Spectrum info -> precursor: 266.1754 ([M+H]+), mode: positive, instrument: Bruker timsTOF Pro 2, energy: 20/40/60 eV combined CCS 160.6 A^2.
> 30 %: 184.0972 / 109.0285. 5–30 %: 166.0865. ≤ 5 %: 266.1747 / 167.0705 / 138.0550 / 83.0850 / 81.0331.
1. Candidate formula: C15H23NO3
2. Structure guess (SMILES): C(=O)(c1occc1C)N(CCCO)C1CCCCC1
